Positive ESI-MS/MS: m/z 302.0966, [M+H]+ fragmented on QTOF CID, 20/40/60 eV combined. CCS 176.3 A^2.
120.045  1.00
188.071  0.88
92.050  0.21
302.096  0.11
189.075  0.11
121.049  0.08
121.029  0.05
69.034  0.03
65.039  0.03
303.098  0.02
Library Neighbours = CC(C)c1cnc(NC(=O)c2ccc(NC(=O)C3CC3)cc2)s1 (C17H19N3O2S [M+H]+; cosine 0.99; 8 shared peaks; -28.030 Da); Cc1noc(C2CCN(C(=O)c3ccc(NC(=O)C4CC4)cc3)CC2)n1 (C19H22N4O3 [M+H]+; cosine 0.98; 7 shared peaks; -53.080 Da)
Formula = C15H15N3O2S
Fragments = 188.071 C11H10NO2+, 120.045 C7H6NO+, 92.050 C6H6N+, 69.034 C4H5O+
Groups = amide; benzene ring; thiazole
Smiles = Cc1cnc(NC(=O)c2ccc(NC(=O)C3CC3)cc2)s1
